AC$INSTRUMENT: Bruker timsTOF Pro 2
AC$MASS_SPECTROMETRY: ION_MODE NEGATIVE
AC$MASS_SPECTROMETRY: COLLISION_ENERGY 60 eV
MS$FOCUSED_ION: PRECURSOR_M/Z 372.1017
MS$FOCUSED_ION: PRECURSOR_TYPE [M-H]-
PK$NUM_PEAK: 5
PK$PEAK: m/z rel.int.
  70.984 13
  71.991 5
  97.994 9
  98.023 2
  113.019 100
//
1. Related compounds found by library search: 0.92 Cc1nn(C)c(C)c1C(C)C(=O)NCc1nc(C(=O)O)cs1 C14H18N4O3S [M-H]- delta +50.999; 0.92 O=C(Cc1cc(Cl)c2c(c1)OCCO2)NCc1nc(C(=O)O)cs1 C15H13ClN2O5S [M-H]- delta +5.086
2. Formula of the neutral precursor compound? C18H19N3O4S
3. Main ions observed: 113.019 C4H5N2S-
4. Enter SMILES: CC(c1ccccc1)N1CC(C(=O)NCc2nc(C(=O)O)cs2)CC1=O
